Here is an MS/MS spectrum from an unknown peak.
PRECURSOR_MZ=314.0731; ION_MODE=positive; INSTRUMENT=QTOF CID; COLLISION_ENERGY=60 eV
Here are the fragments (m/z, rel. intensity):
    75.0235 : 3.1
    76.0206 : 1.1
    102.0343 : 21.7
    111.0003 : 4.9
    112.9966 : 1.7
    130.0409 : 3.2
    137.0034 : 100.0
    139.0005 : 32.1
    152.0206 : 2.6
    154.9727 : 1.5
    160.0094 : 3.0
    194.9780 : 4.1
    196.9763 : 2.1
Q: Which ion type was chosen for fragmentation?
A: [M+H]+
Q: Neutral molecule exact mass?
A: 313.0652
Q: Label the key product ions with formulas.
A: 194.9780 C8H4ClN2S+; 111.0003 C6H4Cl+; 75.0235 C6H3+
Q: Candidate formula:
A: C13H16ClN3O2S
Q: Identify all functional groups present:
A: alcohol; methoxy; benzene ring; aryl chloride
Q: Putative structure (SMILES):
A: COCC(O)CN(C)c1nnc(-c2ccccc2Cl)s1
